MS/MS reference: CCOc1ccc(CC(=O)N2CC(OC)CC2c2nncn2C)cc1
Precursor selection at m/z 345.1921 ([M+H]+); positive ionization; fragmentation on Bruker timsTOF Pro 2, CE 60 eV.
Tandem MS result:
major | 84.056 107.050
moderate | 68.050 77.039 100.076 135.081
minor | 79.055
Ion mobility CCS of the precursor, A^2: 181.8
